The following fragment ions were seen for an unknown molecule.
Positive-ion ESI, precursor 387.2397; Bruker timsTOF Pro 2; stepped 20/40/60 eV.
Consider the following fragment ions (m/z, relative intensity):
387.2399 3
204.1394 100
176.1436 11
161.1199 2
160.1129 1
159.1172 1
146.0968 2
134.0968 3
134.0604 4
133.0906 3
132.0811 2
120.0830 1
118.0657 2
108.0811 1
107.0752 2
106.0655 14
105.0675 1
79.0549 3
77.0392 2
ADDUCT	[M+H]+
FORMULA	C21H30N4O3
SMILES	COC1CC(c2nnc(C)o2)N(C(=O)c2cccc(NC(C)C(C)C)c2C)C1
